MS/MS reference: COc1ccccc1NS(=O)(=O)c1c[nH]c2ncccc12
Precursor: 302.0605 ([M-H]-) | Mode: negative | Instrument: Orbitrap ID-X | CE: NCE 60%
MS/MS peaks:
m/z 117.045 | ab 100
m/z 132.032 | ab 39
m/z 116.037 | ab 23
m/z 179.999 | ab 6
m/z 115.029 | ab 4
m/z 119.024 | ab 2
